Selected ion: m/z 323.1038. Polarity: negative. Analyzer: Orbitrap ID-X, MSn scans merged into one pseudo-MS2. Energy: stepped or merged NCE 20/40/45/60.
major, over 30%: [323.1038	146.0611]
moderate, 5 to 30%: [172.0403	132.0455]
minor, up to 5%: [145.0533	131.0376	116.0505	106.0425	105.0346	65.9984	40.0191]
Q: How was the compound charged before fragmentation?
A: [M-H]-
Q: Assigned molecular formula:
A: C18H16N2O4
Q: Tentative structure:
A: COC(=O)c1cccc(NC(=O)Cc2noc3ccc(C)cc23)c1
Q: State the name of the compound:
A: methyl 3-{[(5-methyl-1,2-benzisoxazol-3-yl)acetyl]amino}benzoate
